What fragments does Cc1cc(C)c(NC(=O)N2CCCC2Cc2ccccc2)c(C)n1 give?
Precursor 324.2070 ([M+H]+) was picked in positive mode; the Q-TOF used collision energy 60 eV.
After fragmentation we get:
s [>30%]: [135.0923 [C8H11N2+]	163.0873 [C9H11N2O+]]
m [5-30%]: [91.0546 [C7H7+]	94.0656 [C6H8N+]	108.0813 [C7H10N+]	122.0717]
w [<5%]: [77.0386 [C6H5+]	92.0499 [C6H6N+]	93.0574 [C6H7N+]	118.0657 [C8H8N+]	119.0609 [C7H7N2+]	120.0682 [C7H8N2+]	120.0814 [C8H10N+]	133.0759 [C8H9N2+]	148.0635 [C8H8N2O+]	162.0796 [C9H10N2O+]]
CCS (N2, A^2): 178.7
